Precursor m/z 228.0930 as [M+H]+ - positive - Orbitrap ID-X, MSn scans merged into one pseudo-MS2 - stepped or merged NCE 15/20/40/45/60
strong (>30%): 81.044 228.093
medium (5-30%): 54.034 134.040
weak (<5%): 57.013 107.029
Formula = C13H10FN3
Fragments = 134.040 C8H5FN+; 107.029 C7H4F+; 81.044 C4H5N2+
Class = Benzene and substituted derivatives / Benzonitriles
Name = osilodrostat
Smiles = n1cc2n(c1)C(c1ccc(C#N)cc1F)CC2
